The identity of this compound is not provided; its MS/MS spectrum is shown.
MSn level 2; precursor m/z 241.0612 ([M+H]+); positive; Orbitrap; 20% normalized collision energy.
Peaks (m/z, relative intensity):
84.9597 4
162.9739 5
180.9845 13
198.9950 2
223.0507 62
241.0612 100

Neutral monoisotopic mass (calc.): 240.0535. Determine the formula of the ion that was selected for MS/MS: C13H9N2O3+. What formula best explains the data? C13H8N2O3. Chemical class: Organoheterocyclic compounds > Phenanthrolines. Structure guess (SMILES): O=C(O)c1c[nH]c2c(ccc3cccnc32)c1=O. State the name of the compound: 1,4-DPCA.
